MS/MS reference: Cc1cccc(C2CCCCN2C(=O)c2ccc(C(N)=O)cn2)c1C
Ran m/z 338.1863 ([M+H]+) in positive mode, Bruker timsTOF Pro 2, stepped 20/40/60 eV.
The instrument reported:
78.0342:14[C5H4N+] 91.0548:8[C7H7+] 105.0701:3[C8H9+] 117.0703:3[C9H9+] 119.0862:36[C9H11+] 121.0405:34[C6H5N2O+] 129.0704:5[C10H9+] 130.0779:4[C10H10+] 131.0861:8[C10H11+] 143.0863:11[C11H11+] 145.1020:12[C11H13+] 149.0354:12[C7H5N2O2+] 158.1097:11[C12H14+] 166.0617:8[C7H8N3O2+] 173.1334:100[C13H17+] 178.0616:11[C8H8N3O2+] 338.1863:10[C20H24N3O2+]
Collision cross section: 179.4
